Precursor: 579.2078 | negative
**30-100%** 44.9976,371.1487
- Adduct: [M+HCOO]-
- Elemental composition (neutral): C27H34O11
- Based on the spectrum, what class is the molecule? Lignans, neolignans and related compounds > Lignan glycosides
- NP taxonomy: Shikimates and Phenylpropanoids / Lignans
- Please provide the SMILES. COc1ccc(CC2C(=O)OCC2Cc2ccc(OC3OC(CO)C(O)C(O)C3O)c(OC)c2)cc1OC
- Which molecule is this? Styraxlignolide f
- Family-level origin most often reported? Styracaceae
- Which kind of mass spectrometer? Orbitrap ID-X
- CE: 20% (normalized)
